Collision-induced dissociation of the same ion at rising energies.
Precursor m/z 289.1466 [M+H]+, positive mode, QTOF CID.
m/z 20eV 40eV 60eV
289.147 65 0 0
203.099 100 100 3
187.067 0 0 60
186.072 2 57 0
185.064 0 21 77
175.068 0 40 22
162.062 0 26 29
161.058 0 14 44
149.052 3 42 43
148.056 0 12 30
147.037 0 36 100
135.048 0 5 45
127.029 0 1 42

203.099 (C12H12FN2+) rules the low-energy spectrum, and 147.037 (C8H4FN2+) rules the high-energy one.
Q: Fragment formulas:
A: 203.099 C12H12FN2+, 187.067 C11H8FN2+, 186.072 C12H9FN+, 185.064 C12H8FN+, 175.068 C10H8FN2+, 149.052 C8H6FN2+, 148.056 C9H7FN+, 147.037 C8H4FN2+
Q: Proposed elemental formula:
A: C15H17FN4O
Q: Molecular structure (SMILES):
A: c1ccc(N2CCCC(N3CCNC3=O)C2)c(C#N)c1F
